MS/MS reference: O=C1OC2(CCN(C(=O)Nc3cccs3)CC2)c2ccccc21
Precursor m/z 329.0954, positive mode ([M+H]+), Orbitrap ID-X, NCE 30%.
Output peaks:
100.0214 [26]
143.0273 [14]
169.0649 [78]
186.0914 [24]
187.0754 [15]
202.0501 [17]
230.0814 [100]
248.0919 [41]
